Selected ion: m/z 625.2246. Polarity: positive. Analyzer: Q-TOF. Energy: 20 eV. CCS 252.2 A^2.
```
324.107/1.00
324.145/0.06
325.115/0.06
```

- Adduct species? [2M+Na]+
- So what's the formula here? C14H15N5O3
